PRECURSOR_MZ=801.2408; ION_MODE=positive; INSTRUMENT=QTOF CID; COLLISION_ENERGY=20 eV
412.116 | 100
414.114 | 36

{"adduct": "[2M+Na]+", "formula": "C18H20ClN5O3"}
